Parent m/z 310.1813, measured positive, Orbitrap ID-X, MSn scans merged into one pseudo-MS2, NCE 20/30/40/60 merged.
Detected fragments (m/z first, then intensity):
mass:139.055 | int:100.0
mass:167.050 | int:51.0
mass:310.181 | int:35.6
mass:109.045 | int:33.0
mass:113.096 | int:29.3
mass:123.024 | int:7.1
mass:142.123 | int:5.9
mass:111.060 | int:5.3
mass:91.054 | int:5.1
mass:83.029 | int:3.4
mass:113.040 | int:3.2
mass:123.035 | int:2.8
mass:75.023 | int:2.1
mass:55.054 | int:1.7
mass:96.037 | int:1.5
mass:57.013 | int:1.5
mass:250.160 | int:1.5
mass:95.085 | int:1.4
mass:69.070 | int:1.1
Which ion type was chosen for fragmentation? [M+H]+. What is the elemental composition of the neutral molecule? C17H24FNO3. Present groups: ester, methoxy, tertiary amine, benzene ring, aryl fluoride. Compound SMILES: COC(=O)C(c1ccc(F)cc1)N(C)CCC1CCOCC1.
